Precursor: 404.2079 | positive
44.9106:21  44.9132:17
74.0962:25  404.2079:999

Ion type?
[M+H]+
Formula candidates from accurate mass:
C23H25N5O2 (-0.5 ppm), C13H31F2N7OS2 (+1.7 ppm), C18H25F4N5O (+2.7 ppm), C13H34N5O5PS (-3.0 ppm), C17H30ClN5O4 (+4.9 ppm); 39 CHNOPSFCl formulas within 5 ppm
What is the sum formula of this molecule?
C23H25N5O2
Determine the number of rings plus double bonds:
14
Structure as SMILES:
Cc1cc(C)c(N2CC(C(=O)NCc3ccnc(-n4ccnc4)c3)CC2=O)c(C)c1
Instrument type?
Orbitrap ID-X
Energy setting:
NCE 15%
